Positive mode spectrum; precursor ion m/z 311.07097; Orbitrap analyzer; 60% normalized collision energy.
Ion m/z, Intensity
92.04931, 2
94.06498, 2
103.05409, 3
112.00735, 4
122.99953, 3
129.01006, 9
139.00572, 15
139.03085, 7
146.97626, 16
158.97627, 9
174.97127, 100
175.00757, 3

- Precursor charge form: [M+H]+
- Formula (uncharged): C15H16Cl2N2O
- Which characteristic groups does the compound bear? secondary amine, benzene ring, pyridine, aryl chloride
- In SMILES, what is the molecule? c1(CNCc2cccnc2)cc(Cl)cc(Cl)c1OCC
